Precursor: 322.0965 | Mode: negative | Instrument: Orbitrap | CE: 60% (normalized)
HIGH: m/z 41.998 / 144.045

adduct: [M+Cl]-
formula: C15H17N3O3
fragments: 144.045 C9H6NO-; 41.998 CNO-
smiles: CC(C)NC(=O)CNC(=O)c1ccnc(-c2ccco2)c1
